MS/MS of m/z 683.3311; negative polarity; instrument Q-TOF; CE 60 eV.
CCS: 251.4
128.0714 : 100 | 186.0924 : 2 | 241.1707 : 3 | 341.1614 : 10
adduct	[2M-H]-
neutral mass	342.1692
formula	C18H22N4O3
smiles	Cc1ccc(-n2nnc(CC(=O)N3CCCCC3C(=O)O)c2C)cc1
